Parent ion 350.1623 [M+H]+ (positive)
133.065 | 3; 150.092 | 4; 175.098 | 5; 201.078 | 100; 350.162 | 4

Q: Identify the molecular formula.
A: C19H19N5O2
Q: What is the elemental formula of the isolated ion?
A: C19H20N5O2+
Q: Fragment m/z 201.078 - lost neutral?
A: C9H11NO
Q: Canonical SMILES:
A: O=C(Nc1ccnn1Cc1ccccn1)NC1c2ccccc2CC1O
Q: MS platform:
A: Bruker timsTOF Pro 2
Q: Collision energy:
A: 20 eV
Q: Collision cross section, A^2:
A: 183.8
